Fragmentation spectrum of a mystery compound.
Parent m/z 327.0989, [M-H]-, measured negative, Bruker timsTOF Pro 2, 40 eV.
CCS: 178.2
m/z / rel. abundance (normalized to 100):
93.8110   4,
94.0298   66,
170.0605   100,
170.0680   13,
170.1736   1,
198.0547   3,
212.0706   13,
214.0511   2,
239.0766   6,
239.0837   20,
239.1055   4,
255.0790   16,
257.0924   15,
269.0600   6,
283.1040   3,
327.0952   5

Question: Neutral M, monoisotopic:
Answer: 328.1059
Question: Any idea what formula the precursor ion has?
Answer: C17H15N2O5-
Question: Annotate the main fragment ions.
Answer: 257.0924 C14H13N2O3-, 239.0766 C11H13NO5-, 212.0706 C13H10NO2-, 170.0605 C11H8NO-, 94.0298 C5H4NO-
Question: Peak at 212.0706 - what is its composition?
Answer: C13H10NO2-
Question: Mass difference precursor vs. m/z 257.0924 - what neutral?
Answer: C3H2O2
Question: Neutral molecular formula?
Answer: C17H16N2O5
Question: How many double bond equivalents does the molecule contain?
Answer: 11
Question: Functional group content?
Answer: carboxylic acid, amide, benzene ring, pyridine, morpholine
Question: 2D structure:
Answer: O=C(O)C1CN(C(=O)c2ccc(Oc3cccnc3)cc2)CCO1
